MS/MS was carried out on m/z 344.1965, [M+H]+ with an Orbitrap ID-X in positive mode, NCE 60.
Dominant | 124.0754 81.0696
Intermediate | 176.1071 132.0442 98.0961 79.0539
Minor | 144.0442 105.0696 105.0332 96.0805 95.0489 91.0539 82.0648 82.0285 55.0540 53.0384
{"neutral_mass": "343.1896", "formula": "C19H25N3O3", "rdbe": "9", "smiles": "O=C(C(NC(=O)N1CCCC2CC21)c1ccccc1)N1CCOCC1"}
